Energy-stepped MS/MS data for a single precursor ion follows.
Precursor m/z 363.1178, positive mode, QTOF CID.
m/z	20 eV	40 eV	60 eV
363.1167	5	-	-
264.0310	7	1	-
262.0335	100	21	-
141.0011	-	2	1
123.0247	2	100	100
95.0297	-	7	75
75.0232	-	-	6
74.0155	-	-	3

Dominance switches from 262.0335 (C13H9FNO2S+) to 123.0247 (C7H4FO+) across the collision energy range.
Adduct: [M+H]+
Fragments: 262.0335 C13H9FNO2S+; 123.0247 C7H4FO+; 95.0297 C6H4F+
Formula: C18H19FN2O3S
Smiles: Cc1cc(NC(=O)c2cccc(F)c2)sc1C(=O)NCC1CCOC1
Name: 5-(3-fluorobenzamido)-3-methyl-N-[(oxolan-3-yl)methyl]thiophene-2-carboxamide
